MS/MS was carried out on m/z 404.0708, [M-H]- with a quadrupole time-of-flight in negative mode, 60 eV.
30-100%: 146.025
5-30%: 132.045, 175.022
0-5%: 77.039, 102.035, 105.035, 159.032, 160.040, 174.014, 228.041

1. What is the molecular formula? C21H15N3O4S
2. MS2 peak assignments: 146.025 C8H4NO2-; 132.045 C8H6NO-; 102.035 C7H4N-
3. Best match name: N-[4-(2,3-dihydro-1-benzofuran-5-yl)-1,3-thiazol-2-yl]-2-(1,3-dioxo-2,3-dihydro-1H-isoindol-2-yl)acetamide
4. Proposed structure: O=C(CN1C(=O)c2ccccc2C1=O)Nc1nc(-c2ccc3c(c2)CCO3)cs1
